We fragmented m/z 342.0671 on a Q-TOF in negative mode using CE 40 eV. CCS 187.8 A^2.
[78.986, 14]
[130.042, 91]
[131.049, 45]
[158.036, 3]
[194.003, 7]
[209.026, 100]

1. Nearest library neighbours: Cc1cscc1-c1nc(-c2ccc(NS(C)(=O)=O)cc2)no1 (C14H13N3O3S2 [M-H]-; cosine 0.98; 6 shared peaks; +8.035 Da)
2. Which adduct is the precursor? [M-H]-
3. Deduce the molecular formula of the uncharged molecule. C15H13N5O3S
4. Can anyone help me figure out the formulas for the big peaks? 194.003 C7H4N3O2S-; 130.042 C7H4N3-; 78.986 CH3O2S-
5. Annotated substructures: aniline nitrogen; nitrile; sulfonamide; benzene ring
6. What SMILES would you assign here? Cn1cc(C#N)cc1-c1nc(-c2ccc(NS(C)(=O)=O)cc2)no1
